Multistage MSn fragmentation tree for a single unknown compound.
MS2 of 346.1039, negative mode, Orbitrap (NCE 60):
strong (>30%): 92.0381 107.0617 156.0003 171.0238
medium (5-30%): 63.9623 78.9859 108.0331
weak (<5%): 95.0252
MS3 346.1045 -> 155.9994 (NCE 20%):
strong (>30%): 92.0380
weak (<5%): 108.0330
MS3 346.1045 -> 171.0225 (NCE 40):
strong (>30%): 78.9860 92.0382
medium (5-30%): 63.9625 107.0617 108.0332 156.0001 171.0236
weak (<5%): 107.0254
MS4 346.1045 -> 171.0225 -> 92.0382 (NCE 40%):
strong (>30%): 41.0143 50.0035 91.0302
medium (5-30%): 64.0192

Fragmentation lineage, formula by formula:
C14H18F2N3O3S- -(C9H14F2NO)-> C5H4N2O2S-
C14H18F2N3O3S- -(C8H11F2NO)-> C6H7N2O2S- -(CH3O2S)-> C5H4N2-
{"adduct": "[M-H]-", "formula": "C14H19F2N3O3S", "smiles": "CS(=O)(=O)c1ccnc(NC(=O)NCCC2CCC(F)(F)C2)c1"}
